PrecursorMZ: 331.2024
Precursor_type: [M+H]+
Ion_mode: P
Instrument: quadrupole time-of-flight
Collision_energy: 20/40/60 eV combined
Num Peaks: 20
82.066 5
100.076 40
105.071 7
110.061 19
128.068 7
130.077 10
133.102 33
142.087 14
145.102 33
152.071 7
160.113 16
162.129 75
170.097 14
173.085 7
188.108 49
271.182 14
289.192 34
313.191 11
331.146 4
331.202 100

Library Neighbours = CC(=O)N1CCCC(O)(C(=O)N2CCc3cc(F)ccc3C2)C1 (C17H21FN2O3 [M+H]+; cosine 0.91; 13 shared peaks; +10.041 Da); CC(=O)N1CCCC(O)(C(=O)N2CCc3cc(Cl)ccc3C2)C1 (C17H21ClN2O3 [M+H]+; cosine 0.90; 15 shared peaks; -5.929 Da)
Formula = C19H26N2O3
Fragments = 289.192 C17H25N2O2+, 188.108 C12H14NO+, 162.129 C11H16N+, 145.102 C11H13+, 100.076 C5H10NO+
Smiles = C1Cc2c(C)cc(C)cc2CN1C(=O)C1(O)CCCN(C(C)=O)C1
